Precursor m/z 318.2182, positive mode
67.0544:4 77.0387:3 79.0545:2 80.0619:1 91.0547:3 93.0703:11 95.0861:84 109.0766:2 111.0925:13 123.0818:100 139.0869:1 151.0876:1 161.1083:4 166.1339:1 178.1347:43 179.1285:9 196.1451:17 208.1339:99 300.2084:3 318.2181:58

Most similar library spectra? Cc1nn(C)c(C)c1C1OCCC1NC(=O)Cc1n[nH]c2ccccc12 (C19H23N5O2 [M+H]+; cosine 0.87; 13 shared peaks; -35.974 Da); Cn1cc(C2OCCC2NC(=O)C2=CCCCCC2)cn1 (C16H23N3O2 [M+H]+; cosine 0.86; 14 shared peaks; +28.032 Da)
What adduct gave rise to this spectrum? [M+H]+
Formulas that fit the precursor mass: C15H28FN3O3 (-1.7 ppm), C18H27N3O2 (+1.9 ppm), C13H27F4N3O (+6.0 ppm), C15H31N3O2S (-8.7 ppm), C13H25F2N7 (-9.5 ppm); 12 CHNOPSFCl formulas within 10 ppm
Which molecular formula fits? C18H27N3O2
Proposed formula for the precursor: C18H28N3O2+
Assign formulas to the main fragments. 208.1339 C12H18NO2+; 196.1451 C10H18N3O+; 178.1347 C10H16N3+; 123.0818 C8H11O+; 95.0861 C7H11+
Output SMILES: Cc1nn(C)c(C)c1C1OCCC1NC(=O)C1=CCCCCC1
Instrument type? Bruker timsTOF Pro 2
Collision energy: 20/40/60 eV combined
CCS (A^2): 182.4
